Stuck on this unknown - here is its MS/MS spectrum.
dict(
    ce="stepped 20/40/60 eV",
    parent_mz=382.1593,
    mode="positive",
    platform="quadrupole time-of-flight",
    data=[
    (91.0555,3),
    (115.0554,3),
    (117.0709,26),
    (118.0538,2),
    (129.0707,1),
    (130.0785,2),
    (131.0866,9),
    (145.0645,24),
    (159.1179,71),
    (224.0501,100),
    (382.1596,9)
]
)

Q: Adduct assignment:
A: [M+H]+
Q: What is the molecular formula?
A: C21H23N3O2S
Q: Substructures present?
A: aniline nitrogen; benzene ring; pyrimidine
Q: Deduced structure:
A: CC(Nc1ncnc2ccc(S(C)(=O)=O)cc12)c1ccc2c(c1)CCCC2
Q: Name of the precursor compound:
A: 6-methanesulfonyl-N-[1-(5,6,7,8-tetrahydronaphthalen-2-yl)ethyl]quinazolin-4-amine
